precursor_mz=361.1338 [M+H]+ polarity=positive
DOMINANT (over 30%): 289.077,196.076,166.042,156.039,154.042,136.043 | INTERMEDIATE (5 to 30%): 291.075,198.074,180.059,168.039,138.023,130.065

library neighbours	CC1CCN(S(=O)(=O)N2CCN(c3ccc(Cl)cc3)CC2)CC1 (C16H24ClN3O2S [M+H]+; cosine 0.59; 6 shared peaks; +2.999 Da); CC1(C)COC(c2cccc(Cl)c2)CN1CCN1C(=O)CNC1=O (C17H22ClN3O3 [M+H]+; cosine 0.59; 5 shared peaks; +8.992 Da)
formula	C16H25ClN2O3S
fragments	289.077 C12H18ClN2O2S+, 180.059 C10H11ClN+, 166.042 C9H9ClN+, 154.042 C8H9ClN+, 136.043 C4H10NO2S+
smiles	C1(c2ccccc2Cl)CN(CCNS(=O)(=O)CC)C(C)(C)CO1
instrument	Bruker timsTOF Pro 2
collision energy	40 eV
ccs	177.4
